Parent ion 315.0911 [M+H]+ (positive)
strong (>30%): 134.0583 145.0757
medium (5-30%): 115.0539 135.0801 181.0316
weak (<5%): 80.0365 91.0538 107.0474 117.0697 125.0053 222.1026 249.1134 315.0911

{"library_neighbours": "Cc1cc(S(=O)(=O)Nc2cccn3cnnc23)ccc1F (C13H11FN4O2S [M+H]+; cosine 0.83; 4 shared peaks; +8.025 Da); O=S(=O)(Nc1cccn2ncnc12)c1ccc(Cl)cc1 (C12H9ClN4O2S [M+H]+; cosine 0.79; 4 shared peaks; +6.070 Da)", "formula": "C15H14N4O2S", "smiles": "O=S(=O)(Nc1cccn2cnnc12)c1ccc2c(c1)CCC2", "name": "N-{[1,2,4]TRIAZOLO[4,3-A]PYRIDIN-8-YL}-2,3-DIHYDRO-1H-INDENE-5-SULFONAMIDE", "instrument": "Orbitrap ID-X", "collision_energy": "NCE 45"}
